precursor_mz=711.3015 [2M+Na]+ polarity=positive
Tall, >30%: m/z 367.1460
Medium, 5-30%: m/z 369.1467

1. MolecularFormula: C19H24N2O2S
2. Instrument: Bruker timsTOF Pro 2
3. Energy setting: 20 eV
4. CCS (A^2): 272.8
